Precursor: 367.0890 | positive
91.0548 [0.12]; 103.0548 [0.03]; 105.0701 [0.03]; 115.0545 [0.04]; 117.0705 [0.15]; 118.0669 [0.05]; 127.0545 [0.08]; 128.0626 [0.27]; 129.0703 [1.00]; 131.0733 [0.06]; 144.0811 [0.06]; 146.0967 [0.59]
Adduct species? [M+H]+
Best-fit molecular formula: C17H19ClN2O3S
Q: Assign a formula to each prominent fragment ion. 146.0967 C10H12N+, 129.0703 C10H9+, 128.0626 C10H8+, 117.0705 C9H9+, 91.0548 C7H7+
Elucidated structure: COc1ccc(Cl)cc1S(=O)(=O)NC1CNCC1c1ccccc1
Q: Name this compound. rac-5-chloro-2-methoxy-N-[(3R,4S)-4-phenylpyrrolidin-3-yl]benzene-1-sulfonamide
Instrument: Bruker timsTOF Pro 2
CE: 40 eV
